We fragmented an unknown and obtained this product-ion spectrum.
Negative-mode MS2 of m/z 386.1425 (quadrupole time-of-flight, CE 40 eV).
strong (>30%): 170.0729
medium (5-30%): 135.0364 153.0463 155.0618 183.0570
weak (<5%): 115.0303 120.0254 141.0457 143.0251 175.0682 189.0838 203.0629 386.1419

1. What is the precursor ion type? [M-H]-
2. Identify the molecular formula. C22H18FN5O
3. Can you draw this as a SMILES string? N#Cc1ccc(N2CCC(C(=O)Nc3ccc(-c4cncnc4)cc3)C2)c(F)c1
